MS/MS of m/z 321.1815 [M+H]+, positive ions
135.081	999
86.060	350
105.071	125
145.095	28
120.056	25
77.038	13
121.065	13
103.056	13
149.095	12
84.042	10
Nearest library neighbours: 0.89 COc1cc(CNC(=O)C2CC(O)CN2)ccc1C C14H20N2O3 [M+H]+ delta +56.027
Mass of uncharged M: 320.1736
Formulas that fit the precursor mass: C17H24N2O4 (+1.9 ppm), C15H21FN6O (-5.8 ppm), C17H24F4O (-6.6 ppm), C10H21FN8O3 (+6.7 ppm), C12H22F2N6O2 (-9.4 ppm); 26 CHNOPSFCl formulas within 10 ppm
What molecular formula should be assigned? C17H24N2O4
Exercise: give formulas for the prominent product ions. 135.081 C9H11O+, 105.071 C8H9+, 86.060 C4H8NO+
RDBE: 7
Proposed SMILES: COc1ccccc1C(C)CC(=O)N1CCOCC1CC(N)=O
MS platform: Bruker timsTOF Pro 2
Collision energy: 40 eV
Collision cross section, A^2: 169.0
